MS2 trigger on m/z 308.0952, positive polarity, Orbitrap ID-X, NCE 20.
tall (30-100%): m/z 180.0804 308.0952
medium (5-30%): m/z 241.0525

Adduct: [M+H-H2O]+
Formula: C18H16ClN3O
Smiles: O=C(CC(c1ccccc1)n1cccc1)Nc1ccc(Cl)cn1
Name: N-(5-chloropyridin-2-yl)-3-phenyl-3-(1H-pyrrol-1-yl)propanamide
